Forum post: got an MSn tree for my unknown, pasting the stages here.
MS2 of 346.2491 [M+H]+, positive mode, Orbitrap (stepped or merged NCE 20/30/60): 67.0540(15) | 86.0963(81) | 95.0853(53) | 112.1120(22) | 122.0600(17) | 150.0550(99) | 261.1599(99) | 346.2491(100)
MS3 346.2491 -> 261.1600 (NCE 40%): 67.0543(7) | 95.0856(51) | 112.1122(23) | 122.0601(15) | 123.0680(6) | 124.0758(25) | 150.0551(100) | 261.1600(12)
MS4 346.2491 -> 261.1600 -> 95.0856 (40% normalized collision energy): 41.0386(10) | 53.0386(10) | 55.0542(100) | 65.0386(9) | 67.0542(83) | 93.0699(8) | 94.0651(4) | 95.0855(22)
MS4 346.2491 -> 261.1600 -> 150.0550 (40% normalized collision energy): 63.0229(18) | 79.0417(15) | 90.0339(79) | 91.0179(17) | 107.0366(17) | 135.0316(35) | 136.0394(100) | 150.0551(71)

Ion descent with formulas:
C20H32N3O2+ -(C5H11N)-> C15H21N2O2+ -(C8H10N2O2)-> C7H11+
C20H32N3O2+ -(C5H11N)-> C15H21N2O2+ -(C7H13N)-> C8H8NO2+
Formula: C20H31N3O2
Smiles: COc1ccc(CC(=O)NCC2(N3CCCCC3)CCCCC2)nc1
